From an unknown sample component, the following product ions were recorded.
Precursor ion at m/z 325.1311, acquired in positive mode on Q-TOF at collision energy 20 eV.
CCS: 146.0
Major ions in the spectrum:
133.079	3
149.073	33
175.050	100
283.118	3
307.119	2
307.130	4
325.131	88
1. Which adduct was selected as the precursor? [M+H]+
2. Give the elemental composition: C17H16N4O3
3. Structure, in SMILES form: CC(=O)Nc1cccc(NC(=O)c2ccc3c(c2)[nH]c(=O)n3C)c1
4. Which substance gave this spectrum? N-(3-acetamidophenyl)-1-methyl-2-oxo-2,3-dihydro-1H-1,3-benzodiazole-5-carboxamide
